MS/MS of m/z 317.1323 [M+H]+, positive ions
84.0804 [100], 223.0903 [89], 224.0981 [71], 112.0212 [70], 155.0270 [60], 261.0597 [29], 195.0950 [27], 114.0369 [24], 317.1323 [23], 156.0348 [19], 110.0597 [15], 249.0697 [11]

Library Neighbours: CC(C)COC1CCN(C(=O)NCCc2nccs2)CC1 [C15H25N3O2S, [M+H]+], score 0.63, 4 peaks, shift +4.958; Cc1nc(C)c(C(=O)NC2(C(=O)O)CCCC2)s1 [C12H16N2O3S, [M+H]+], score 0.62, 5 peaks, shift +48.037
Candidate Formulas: C25H16 (-0.6 ppm), C12H23F3N2S2 (-1.4 ppm), C17H20N2O2S (+1.5 ppm), C11H26Cl2N4S (-1.6 ppm), C14H18F2N2O4 (+4.9 ppm); 25 CHNOPSFCl formulas within 5 ppm
Formula: C17H20N2O2S
Fragments: 224.0981 C11H16N2OS+; 223.0903 C11H15N2OS+; 195.0950 C10H15N2S+; 156.0348 C6H8N2OS+; 155.0270 C6H7N2OS+; 114.0369 C5H8NS+; 112.0212 C5H6NS+; 84.0804 C5H10N+
Smiles: c1ccccc1OCc1nc(C)c(C(=O)NC2CCCC2)s1
Instrument: Orbitrap ID-X
Collision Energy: NCE 30
